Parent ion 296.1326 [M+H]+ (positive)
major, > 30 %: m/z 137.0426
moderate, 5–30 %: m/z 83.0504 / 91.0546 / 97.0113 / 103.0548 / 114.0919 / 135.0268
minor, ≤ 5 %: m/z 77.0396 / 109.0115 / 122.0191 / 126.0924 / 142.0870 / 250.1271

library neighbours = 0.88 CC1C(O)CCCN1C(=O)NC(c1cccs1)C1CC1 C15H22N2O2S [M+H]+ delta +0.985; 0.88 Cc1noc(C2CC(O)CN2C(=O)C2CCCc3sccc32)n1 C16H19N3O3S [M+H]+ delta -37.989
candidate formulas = C12H20ClF2N3O (-3.3 ppm), C15H21NO3S (+3.8 ppm), C13H18FN5S (-4.6 ppm), C7H17F4N5O3 (-4.8 ppm); 21 CHNOPSFCl formulas within 10 ppm
formula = C15H21NO3S
fragments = 137.0426 C8H9S+, 135.0268 C8H7S+, 97.0113 C5H5S+
smiles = CC(C)(CC(=O)O)CC(=O)N1CCCC1c1ccsc1
instrument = Bruker timsTOF Pro 2
collision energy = 40 eV
